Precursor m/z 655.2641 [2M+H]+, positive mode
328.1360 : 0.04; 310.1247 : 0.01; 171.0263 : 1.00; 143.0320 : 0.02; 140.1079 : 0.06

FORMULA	C16H19F2NO4
FRAGMENTS	328.1360 C16H20F2NO4+, 140.1079 C8H14NO+
SMILES	O=C(O)CCC1CCCCN1C(=O)c1cccc(OC(F)F)c1
INSTRUMENT	Bruker timsTOF Pro 2
COLLISION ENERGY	60 eV
CCS	234.7
